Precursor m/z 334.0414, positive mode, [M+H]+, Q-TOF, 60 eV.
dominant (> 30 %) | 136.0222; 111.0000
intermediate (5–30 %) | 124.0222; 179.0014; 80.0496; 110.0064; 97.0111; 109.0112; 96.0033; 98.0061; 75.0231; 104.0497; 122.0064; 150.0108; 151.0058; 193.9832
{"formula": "C15H12ClN3O2S", "smiles": "c1(-c2nc(-c3cccc(Cl)c3)no2)cnc(C2CCCO2)s1"}
